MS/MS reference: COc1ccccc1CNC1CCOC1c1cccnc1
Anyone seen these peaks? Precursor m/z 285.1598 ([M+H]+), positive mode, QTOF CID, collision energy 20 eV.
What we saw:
91.0551:9 93.0708:3 110.0608:6 121.0655:100 148.0767:4 150.0922:5 285.1602:94
CCS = 163.4
